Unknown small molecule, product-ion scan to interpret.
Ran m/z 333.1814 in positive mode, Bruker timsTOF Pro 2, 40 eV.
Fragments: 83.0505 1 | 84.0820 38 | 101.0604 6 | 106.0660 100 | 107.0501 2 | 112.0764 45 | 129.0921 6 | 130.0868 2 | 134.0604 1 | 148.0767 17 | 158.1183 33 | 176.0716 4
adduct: [M+H]+
neutral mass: 332.1736
fragments: 176.0716 C10H10NO2+, 158.1183 C8H16NO2+, 148.0767 C9H10NO+, 129.0921 C7H13O2+, 112.0764 C6H10NO+, 106.0660 C7H8N+, 101.0604 C5H9O2+, 84.0820 C5H10N+
diagnostic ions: 84.0820 = tetrahydropyridinium (piperidine type)
formula: C18H24N2O4
rdbe: 8
smiles: CCOC(=O)C1CCCN(C(=O)Cc2ccc(NC(C)=O)cc2)C1
